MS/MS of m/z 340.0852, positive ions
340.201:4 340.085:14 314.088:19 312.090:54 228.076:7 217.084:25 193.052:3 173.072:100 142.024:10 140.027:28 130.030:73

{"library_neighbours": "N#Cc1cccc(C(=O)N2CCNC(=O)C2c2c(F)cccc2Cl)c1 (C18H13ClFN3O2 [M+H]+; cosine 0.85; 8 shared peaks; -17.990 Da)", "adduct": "[M+H]+", "candidate_formulas": "C18H14ClN3O2 (+1.4 ppm), C15H15ClFN3O3 (-2.0 ppm), C16H13N5O2S (-3.2 ppm), C15H18Cl2F3N (+3.2 ppm), C14H10ClN9 (+9.3 ppm); 88 CHNOPSFCl formulas within 10 ppm", "formula": "C18H14ClN3O2", "precursor_ion": "C18H15ClN3O2+", "smiles": "N#Cc1ccc(C(=O)N2CCNC(=O)C2c2ccccc2Cl)cc1", "instrument": "Bruker timsTOF Pro 2", "collision_energy": "20 eV", "ccs": "181.2"}
